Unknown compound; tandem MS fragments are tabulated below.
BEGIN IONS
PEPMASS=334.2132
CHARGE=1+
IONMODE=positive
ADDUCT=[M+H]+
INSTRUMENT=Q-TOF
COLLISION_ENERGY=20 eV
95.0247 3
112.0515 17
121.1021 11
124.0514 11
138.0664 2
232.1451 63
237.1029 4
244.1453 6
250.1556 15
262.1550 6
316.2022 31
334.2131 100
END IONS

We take [M+H]+, so the intact neutral weighs 334.2132 - 1.0073 = 333.2059 Da.
Mass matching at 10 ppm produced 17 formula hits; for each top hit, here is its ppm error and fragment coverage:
C18H27N3O3 +2.0 ppm, 97%
C16H32NO4P -2.9 ppm, 91%
C17H32ClNO3 -3.4 ppm, 78%
C12H28N7O2P +5.1 ppm, 97%
C11H24FN9O2 +6.7 ppm, 97%
Parsimony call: C18H27N3O3 (+2.0 ppm, RDBE 7) beats C12H28N7O2P, which covers the fragments equally but needs more heteroatom kinds.
Proposed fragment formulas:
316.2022 C18H26N3O2+, loss of water (H2O)
262.1550 C14H20N3O2+, loss of C4H8O
250.1556 C13H20N3O2+, loss of C5H8O
244.1453 C14H18N3O+, loss of C4H10O2
232.1451 C13H18N3O+, loss of C5H10O2
124.0514 C5H6N3O+, loss of C13H22O2
121.1021 C9H13+, loss of C9H15N3O3
Substructure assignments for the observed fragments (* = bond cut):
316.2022 *C1(C2CCC2)CCN(C(=O)c2ccnn2C2CCOCC2)CC1
250.1556 *n1nccc1C(=O)N1CCC(O)(C2CCC2)CC1
232.1451 *n1nccc1C(=O)N1CCC(*)(C2CCC2)CC1
Taken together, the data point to c1cnn(C2CCOCC2)c1C(=O)N1CCC(O)(C2CCC2)CC1 (C18H27N3O3).
